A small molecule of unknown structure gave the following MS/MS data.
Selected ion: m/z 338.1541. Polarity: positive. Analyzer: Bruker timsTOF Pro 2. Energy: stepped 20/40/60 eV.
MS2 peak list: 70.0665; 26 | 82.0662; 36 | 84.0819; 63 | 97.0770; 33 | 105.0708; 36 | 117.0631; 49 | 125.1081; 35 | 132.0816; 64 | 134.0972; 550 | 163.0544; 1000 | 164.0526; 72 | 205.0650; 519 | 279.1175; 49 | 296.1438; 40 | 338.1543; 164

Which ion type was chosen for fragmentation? [M+H]+. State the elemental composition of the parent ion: C16H24N3O3S+. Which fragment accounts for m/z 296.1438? C14H22N3O2S+. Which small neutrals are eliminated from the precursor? C2H2O (ketene) to 296.1438. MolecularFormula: C16H23N3O3S. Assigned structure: CC(=O)NC1CCCN(S(=O)(=O)N2CCc3ccccc3C2)C1.
